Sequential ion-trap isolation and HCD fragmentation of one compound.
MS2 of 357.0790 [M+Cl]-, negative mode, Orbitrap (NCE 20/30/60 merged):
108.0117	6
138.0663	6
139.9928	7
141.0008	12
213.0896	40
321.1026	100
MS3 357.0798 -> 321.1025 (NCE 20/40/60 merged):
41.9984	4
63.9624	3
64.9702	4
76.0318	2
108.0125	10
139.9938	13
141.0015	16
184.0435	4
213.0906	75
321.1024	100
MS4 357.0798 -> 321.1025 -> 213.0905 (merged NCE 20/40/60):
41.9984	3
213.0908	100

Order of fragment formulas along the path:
C14H18ClN4O3S- -(ClH)-> C14H17N4O3S- -(C2H6NO2S)-> C12H11N3O-
Formula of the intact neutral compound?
C14H18N4O3S
Structure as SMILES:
Cc1cc(NC(=O)c2ccc(S(=O)(=O)N(C)C)cc2)n(C)n1
